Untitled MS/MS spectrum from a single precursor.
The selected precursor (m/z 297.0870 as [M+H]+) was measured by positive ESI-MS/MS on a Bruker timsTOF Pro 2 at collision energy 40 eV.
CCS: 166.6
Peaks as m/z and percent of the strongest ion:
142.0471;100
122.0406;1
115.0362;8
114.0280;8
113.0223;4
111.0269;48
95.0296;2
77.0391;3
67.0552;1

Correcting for [M+H]+, the parent compound comes out at 297.0870 - 1.0073 = 296.0797 Da.
Mass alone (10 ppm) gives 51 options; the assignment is C14H14F2N2OS, error +0.8 ppm, RDBE 8.
How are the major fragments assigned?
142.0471 C7H6F2N+, loss of C7H9NOS
115.0362 C6H5F2+, loss of C8H10N2OS
114.0280 C6H4F2+, loss of C8H11N2OS
77.0391 C6H5+, loss of C8H10F2N2OS; phenyl
Give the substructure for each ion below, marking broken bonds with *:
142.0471 *CNc1cc(F)cc(F)c1
115.0362 *c1cc(F)cc(F)c1
114.0280 *c1cc(F)cc(F)c1
The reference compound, O=C(CNc1cc(F)cc(F)c1)NCCc1cccs1, has the formula C14H14F2N2OS.
